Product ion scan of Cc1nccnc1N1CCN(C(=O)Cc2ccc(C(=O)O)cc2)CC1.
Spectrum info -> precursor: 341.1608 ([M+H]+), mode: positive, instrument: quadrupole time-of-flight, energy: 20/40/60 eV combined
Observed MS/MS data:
strong (>30%): 136.0877 [C7H10N3+] 145.0292 [C9H5O2+] 179.1300 [C9H15N4+] 341.1614 [C18H21N4O3+]
medium (5-30%): 93.0453 [C5H5N2+] 95.0610 [C5H7N2+] 107.0496 [C7H7O+] 109.0766 [C6H9N2+] 135.0449 [C8H7O2+] 323.1510 [C18H19N4O2+]
weak (<5%): 89.0394 [C7H5+] 96.0683 [C5H8N2+] 117.0342 [C8H5O+] 134.0719 [C7H8N3+] 177.1142 [C9H13N4+] 232.0971 [C13H14NO3+]
